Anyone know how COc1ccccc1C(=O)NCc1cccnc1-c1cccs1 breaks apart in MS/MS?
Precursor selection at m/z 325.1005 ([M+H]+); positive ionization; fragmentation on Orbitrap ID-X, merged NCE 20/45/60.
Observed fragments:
77.038	3 C6H5+
79.054	2 C6H7+
95.049	5 C6H7O+
130.065	15
135.044	71 C8H7O2+
141.057	3
147.026	5
173.029	18 C10H7NS+
174.037	76 C10H8NS+
325.100	100 C18H17N2O2S+
